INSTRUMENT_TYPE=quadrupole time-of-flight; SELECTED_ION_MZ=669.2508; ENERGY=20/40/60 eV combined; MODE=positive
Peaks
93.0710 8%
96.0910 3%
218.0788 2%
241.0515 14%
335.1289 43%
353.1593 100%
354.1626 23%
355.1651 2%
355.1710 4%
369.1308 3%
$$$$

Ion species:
[2M+H]+
Formula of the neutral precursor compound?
C14H18N6O2S
MS2 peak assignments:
93.0710 C7H9+
Anyone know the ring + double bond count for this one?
9
Which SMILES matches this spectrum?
Cc1nn2c(SCC(=O)NC(C3CC3)C3CC3)nnc2nc1O
